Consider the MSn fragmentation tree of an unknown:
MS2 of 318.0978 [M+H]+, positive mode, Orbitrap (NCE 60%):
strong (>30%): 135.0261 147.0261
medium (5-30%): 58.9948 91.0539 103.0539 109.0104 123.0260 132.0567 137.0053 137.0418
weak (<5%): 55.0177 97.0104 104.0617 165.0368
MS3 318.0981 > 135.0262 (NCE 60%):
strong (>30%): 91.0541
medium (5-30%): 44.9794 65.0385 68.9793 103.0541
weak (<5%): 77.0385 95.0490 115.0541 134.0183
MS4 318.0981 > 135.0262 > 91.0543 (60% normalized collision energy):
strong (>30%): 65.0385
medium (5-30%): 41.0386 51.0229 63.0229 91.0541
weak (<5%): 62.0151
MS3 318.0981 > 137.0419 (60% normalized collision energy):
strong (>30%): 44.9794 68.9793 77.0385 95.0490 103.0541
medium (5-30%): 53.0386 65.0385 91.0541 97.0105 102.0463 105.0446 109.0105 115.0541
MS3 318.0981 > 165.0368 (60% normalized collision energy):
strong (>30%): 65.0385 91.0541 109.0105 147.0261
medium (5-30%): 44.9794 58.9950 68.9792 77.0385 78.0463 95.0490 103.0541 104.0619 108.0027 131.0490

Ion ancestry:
C17H20NOS2+ -(C9H13NOS)-> C8H7S+ -(CS)-> C7H7+
C17H20NOS2+ -(C9H11NOS)-> C8H9S+
C17H20NOS2+ -(C8H11NS)-> C9H9OS+
FORMULA: C17H19NOS2
SMILES: CCSc1ccccc1C(=O)NCC1(c2ccsc2)CC1
